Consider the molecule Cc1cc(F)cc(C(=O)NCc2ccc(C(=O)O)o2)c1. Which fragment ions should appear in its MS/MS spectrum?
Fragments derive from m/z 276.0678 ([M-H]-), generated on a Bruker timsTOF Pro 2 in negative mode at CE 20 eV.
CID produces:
73.029 / 35,
152.052 / 780,
176.053 / 45,
188.088 / 148,
204.084 / 67,
209.084 / 104,
217.054 / 193,
232.077 / 1000
CCS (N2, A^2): 165.3
